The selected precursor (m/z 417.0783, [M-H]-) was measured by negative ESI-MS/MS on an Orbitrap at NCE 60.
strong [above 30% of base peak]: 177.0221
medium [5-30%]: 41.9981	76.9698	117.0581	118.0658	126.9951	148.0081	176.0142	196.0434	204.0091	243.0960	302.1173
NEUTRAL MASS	418.0866
FORMULA	C19H19ClN4O3S
PRECURSOR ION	C19H18ClN4O3S-
FRAGMENTS	302.1173 C18H14N4O-; 196.0434 C9H10NO2S-; 118.0658 C8H8N-; 117.0581 C8H7N-; 76.9698 CHO2S-; 41.9981 CNO-
SMILES	CC(NC(=O)c1cn[nH]c1-c1ccc(Cl)cc1)c1cccc(NS(C)(=O)=O)c1
